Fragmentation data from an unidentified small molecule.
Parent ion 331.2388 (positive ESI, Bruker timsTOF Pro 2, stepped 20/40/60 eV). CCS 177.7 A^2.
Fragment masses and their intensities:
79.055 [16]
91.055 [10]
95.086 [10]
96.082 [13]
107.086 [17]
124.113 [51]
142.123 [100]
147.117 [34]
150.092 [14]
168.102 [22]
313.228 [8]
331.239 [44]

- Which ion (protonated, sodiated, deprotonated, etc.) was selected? [M+H]+
- Neutral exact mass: 330.2307
- Precursor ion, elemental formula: C20H31N2O2+
- The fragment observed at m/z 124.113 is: C8H14N+
- Which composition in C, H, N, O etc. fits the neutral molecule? C20H30N2O2
- Structural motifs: alcohol, urea, benzene ring, piperidine
- Give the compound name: 8-hydroxy-N-[2-(2,4,6-trimethylphenyl)ethyl]-5-azaspiro[3.5]nonane-5-carboxamide
- What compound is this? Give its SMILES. Cc1cc(C)c(CCNC(=O)N2CCC(O)CC23CCC3)c(C)c1
